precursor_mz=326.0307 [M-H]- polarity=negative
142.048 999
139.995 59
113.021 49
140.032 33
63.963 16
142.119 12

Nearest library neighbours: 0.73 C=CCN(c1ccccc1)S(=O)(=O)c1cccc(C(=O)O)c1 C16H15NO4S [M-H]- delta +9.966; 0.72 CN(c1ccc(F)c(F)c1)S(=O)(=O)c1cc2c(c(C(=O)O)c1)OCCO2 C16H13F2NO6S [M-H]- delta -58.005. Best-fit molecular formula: C14H11F2NO4S. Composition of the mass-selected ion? C14H10F2NO4S-. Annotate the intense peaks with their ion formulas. 142.048 C7H6F2N-; 140.032 C7H4F2N-; 113.021 C6H3F2-. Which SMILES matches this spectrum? c1(F)cc(N(C)S(=O)(=O)c2cccc(C(=O)O)c2)ccc1F. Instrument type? Bruker timsTOF Pro 2. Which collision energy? 40 eV. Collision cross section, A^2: 169.5.
